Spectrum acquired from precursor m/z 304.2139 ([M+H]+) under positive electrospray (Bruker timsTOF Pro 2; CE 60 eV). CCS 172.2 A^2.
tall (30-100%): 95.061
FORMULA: C16H25N5O
PRECURSOR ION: C16H26N5O+
FRAGMENTS: 95.061 C5H7N2+
GROUPS: secondary amine; pyrazole
SMILES: CCn1nccc1C1OCCCC1CNCc1cnn(C)c1
